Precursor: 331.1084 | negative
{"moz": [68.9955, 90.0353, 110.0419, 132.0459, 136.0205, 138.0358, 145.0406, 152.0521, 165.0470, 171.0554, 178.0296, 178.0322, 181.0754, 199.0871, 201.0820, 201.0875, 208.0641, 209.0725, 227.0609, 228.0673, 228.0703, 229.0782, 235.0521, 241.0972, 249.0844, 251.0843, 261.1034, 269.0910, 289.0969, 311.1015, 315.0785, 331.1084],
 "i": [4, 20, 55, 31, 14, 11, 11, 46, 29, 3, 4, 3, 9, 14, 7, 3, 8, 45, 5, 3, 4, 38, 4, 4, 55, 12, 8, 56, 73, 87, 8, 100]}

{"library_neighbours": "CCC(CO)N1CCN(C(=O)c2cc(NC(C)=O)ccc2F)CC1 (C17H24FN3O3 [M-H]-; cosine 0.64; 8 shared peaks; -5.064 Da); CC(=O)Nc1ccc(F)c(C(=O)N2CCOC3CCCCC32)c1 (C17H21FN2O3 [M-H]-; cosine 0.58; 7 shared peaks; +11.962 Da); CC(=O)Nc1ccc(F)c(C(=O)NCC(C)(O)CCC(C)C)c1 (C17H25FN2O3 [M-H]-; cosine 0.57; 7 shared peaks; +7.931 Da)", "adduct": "[M-H]-", "candidate_formulas": "C8H16F4N8S (+0.6 ppm), C15H16F4N2O2 (+2.7 ppm), C9H21FN4O6S (-2.7 ppm), C20H19ClF2 (+4.0 ppm), C11H24O9S (+4.7 ppm); 77 CHNOPSFCl formulas within 10 ppm", "formula": "C15H16F4N2O2", "fragments": "311.1015 C15H14F3N2O2-, 289.0969 C13H13F4N2O-, 269.0910 C13H12F3N2O-, 249.0844 C13H11F2N2O-, 229.0782 C13H10FN2O-, 165.0470 C8H6FN2O-, 152.0521 C8H7FNO-, 132.0459 C8H6NO-", "neutral_losses": "FH (hydrogen fluoride) to 311.1015, C2H2O (ketene) to 289.0969", "smiles": "CC(=O)Nc1ccc(F)c(C(=O)N2CCCC(C(F)(F)F)C2)c1", "instrument": "Bruker timsTOF Pro 2", "collision_energy": "40 eV", "ccs": "171.7"}
